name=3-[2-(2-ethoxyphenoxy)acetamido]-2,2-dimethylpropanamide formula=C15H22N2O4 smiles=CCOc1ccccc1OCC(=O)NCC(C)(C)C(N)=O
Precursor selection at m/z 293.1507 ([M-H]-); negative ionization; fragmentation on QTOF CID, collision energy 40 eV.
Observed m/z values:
High (30-100%):
108.022 109.030
Mid (5-30%):
74.025 86.061 87.045 108.046 137.062
Low (0-5%):
107.037 107.040
